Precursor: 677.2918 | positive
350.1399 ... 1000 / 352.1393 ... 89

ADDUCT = [2M+Na]+
FORMULA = C16H25NO4S
PRECURSOR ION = C32H50N2NaO8S2+
FRAGMENTS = 350.1399 C16H25NNaO4S+
INSTRUMENT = Bruker timsTOF Pro 2
COLLISION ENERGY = 20/40/60 eV combined
CCS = 279.5
